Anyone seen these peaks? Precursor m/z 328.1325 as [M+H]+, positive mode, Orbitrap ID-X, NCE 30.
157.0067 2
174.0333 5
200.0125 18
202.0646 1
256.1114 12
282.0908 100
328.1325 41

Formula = C14H21N3O4S
Fragments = 282.0908 C12H16N3O3S+; 256.1114 C11H18N3O2S+; 200.0125 C6H6N3O3S+
Neutral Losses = C2H6O (ethanol) to 282.0908
Smiles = CCOC(=O)NS(=O)(=O)c1cnccc1NC1CCCCC1
